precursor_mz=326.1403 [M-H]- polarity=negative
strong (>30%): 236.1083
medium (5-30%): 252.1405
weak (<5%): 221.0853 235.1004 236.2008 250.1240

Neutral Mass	327.1471
Candidate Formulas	C10H23FN5O4P (+1.2 ppm), C19H21NO4 (+1.6 ppm), C14H19F2N5O2 (-9.5 ppm); 39 CHNOPSFCl formulas within 10 ppm
Formula	C19H21NO4
Groups	carboxylic acid; methoxy; benzene ring; pyridine
Smiles	COc1cc(C)c(-c2cncc(C3OCCC3C(=O)O)c2)cc1C
Name	rac-(2R,3R)-2-[5-(4-methoxy-2,5-dimethylphenyl)pyridin-3-yl]oxolane-3-carboxylic acid
Instrument	Bruker timsTOF Pro 2
Collision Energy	40 eV
Ccs	188.6
